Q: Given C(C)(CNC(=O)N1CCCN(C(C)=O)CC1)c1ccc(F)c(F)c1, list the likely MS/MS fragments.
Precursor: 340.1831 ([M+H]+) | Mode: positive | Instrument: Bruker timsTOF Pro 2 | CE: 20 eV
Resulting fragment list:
    143.118: 100%
    340.183: 11%
    100.076: 9%
    127.087: 9%
    101.107: 6%
    169.098: 6%
